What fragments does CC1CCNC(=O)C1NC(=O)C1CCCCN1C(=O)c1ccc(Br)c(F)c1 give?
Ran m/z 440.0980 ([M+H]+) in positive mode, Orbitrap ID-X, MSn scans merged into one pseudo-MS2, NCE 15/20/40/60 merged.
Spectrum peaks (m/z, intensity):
74.0151 4
94.0213 43
112.0318 10
190.9502 7
200.9346 100
200.9455 31
284.0083 29
312.0032 47
